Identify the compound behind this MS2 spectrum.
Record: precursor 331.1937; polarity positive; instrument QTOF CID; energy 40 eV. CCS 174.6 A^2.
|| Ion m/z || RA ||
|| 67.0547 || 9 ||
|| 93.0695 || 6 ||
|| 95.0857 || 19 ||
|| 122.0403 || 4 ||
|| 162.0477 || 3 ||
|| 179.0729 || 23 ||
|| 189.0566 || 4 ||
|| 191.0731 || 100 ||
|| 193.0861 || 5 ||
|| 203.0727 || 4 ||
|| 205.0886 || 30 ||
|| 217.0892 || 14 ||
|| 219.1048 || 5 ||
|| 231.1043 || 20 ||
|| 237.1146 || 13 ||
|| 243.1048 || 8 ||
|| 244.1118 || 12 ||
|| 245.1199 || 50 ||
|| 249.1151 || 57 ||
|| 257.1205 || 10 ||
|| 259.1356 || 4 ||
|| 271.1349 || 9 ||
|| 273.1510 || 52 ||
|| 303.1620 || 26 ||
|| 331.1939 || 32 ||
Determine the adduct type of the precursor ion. [M+H]+
Give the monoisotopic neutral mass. 330.1856
Elemental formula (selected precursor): C18H24FN4O+
Annotated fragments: 273.1510 C15H18FN4+, 249.1151 C12H14FN4O+, 245.1199 C13H14FN4+, 205.0886 C10H10FN4+, 191.0731 C9H8FN4+
What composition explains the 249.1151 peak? C12H14FN4O+
To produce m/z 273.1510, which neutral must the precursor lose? C3H6O
What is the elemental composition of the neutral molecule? C18H23FN4O
From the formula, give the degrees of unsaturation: 9
What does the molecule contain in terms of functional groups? methoxy, aniline nitrogen, benzene ring, piperidine, aryl fluoride
SMILES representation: COCCn1c(-c2ccccc2F)nnc1N1CCCC2(CC2)C1
Chemical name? 5-[5-(2-fluorophenyl)-4-(2-methoxyethyl)-4H-1,2,4-triazol-3-yl]-5-azaspiro[2.5]octane
